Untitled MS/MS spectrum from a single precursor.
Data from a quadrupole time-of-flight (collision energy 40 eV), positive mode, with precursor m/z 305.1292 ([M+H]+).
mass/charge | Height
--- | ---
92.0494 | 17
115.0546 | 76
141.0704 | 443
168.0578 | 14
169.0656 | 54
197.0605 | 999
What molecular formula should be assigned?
C19H16N2O2
Structure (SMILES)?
O=C(NCc1ccccn1)c1ccc(Oc2ccccc2)cc1
Identify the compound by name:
4-PHENOXY-N-(PYRIDIN-2-YLMETHYL)BENZAMIDE
